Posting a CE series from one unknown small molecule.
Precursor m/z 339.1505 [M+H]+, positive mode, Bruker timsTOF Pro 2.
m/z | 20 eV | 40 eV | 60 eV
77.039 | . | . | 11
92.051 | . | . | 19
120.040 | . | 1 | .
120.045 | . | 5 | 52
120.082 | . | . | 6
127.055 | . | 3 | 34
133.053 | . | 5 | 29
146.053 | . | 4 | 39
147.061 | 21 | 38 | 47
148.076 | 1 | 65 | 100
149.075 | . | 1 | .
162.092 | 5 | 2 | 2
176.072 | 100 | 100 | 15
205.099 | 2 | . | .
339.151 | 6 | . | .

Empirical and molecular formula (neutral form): C20H19FN2O2. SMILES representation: CN1CCOc2ccc(C(=O)NC3C4Cc5cc(F)ccc5C43)cc21.
